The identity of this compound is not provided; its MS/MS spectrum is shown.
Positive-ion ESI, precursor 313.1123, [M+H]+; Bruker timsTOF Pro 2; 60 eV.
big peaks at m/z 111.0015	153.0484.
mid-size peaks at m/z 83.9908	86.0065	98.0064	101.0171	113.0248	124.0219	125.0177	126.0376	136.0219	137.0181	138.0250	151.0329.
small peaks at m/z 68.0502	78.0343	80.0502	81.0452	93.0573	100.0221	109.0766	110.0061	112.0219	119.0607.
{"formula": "C16H16N4OS", "smiles": "Cc1cccc(-c2noc(C3CCCN3c3nccs3)n2)c1"}
